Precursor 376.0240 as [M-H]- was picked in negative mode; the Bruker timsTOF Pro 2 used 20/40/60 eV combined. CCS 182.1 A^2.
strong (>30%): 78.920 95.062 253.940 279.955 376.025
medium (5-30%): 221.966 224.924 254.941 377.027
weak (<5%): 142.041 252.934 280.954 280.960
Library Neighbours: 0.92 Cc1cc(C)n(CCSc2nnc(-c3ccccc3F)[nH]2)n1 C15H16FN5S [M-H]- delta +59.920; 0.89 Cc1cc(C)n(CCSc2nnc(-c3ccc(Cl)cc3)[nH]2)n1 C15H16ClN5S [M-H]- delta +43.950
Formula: C15H16BrN5S
Fragments: 279.955 C10H7BrN3S-; 253.940 C8H5BrN3S-; 95.062 C5H7N2-
Smiles: Cc1cc(C)n(CCSc2nnc(-c3ccccc3Br)[nH]2)n1
Name: 3-(2-bromophenyl)-5-{[2-(3,5-dimethyl-1H-pyrazol-1-yl)ethyl]sulfanyl}-4H-1,2,4-triazole
